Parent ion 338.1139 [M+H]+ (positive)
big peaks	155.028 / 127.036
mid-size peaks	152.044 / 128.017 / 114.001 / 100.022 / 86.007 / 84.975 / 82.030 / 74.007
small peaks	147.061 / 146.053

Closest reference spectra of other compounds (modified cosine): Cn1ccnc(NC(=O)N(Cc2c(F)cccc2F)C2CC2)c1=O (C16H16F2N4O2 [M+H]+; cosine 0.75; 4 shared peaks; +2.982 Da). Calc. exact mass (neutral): 337.1060. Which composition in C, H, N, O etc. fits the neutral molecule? C16H17F2N3OS. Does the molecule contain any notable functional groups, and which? amide; benzene ring; aryl fluoride. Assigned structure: c1c(F)ccc(C2CC(NC(=O)c3c(C)nsc3NC)C2)c1F. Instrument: Bruker timsTOF Pro 2. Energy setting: 60 eV. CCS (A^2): 184.8.
